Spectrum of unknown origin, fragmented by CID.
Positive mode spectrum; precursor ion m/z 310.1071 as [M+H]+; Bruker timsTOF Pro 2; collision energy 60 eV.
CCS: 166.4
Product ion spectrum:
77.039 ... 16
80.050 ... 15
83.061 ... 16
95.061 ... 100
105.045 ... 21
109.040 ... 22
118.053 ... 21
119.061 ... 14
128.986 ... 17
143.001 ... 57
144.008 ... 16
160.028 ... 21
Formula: C13H16ClN5O2
Smiles: COc1ncc(Cl)c(NC2CCOC2c2ccnn2C)n1
